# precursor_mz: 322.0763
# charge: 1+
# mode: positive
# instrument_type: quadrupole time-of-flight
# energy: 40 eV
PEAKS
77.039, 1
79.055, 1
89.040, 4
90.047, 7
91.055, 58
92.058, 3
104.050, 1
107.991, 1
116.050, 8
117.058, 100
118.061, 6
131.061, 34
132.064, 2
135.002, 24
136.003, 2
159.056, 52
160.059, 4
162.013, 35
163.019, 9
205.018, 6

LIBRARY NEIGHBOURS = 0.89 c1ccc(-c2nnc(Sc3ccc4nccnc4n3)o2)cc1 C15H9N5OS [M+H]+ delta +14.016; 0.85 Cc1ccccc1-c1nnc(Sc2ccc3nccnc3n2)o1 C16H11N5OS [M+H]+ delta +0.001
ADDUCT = [M+H]+
CANDIDATE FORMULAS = C9H17F2NO7S (-1.1 ppm), C16H11N5OS (+1.8 ppm), C7H15Cl2F2N7O (+2.2 ppm), C21H8FN3 (-3.7 ppm), C10H19ClF2NO4P (-5.6 ppm); 70 CHNOPSFCl formulas within 10 ppm
FORMULA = C16H11N5OS
FRAGMENTS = 162.013 C7H4N3S+; 159.056 C9H7N2O+; 91.055 C7H7+
GROUPS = benzene ring; pyridine
SMILES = Cc1ccc(-c2nnc(Sc3ccc4nccnc4n3)o2)cc1
